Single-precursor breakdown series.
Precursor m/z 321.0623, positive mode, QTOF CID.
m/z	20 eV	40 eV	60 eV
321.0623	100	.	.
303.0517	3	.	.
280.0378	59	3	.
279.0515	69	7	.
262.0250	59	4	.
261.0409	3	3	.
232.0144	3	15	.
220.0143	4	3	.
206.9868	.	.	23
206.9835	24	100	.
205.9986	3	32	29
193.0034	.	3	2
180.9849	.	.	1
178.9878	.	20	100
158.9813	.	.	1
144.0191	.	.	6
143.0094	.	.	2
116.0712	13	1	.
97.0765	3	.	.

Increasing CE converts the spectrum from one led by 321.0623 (C13H13ClF3N2O2+) to one led by 178.9878 (C7H3ClF3+).
ADDUCT: [M+H]+
FORMULA: C13H12ClF3N2O2
SMILES: C(C)(=O)N1CC(NC(=O)c2cc(Cl)cc(C(F)(F)F)c2)C1
